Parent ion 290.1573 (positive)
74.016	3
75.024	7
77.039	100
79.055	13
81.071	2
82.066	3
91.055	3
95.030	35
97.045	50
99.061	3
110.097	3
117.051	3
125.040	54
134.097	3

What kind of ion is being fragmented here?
[M+H]+
Neutral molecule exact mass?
289.1489
Assigned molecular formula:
C14H21F2NO3
What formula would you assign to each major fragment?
95.030 C3H5F2O+; 75.024 C3H4FO+; 74.016 C3H3FO+
Can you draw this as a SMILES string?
O=C(N1CCC2OCCC2C1)C(F)(F)C1(O)CCCC1
So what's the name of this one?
1-[(3aS,7aR)-octahydrofuro[3,2-c]pyridin-5-yl]-2,2-difluoro-2-(1-hydroxycyclopentyl)ethan-1-one
Instrument:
Bruker timsTOF Pro 2
Which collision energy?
60 eV
CCS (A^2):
159.7
